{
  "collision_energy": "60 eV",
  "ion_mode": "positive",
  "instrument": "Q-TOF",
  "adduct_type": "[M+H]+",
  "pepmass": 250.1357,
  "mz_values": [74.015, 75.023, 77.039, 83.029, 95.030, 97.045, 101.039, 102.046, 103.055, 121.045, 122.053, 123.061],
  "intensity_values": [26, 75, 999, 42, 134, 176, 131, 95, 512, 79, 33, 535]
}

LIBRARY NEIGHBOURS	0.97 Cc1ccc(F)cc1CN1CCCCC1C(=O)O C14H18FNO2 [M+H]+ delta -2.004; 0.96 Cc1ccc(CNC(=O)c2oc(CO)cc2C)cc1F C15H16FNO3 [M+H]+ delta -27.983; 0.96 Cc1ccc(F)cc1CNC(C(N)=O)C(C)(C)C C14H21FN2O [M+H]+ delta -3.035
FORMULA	C13H16FN3O
DIAGNOSTIC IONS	77.039 = phenyl
RDBE	7
SMILES	c1(NCc2ccc(F)cc2C)nnc(C(C)C)o1
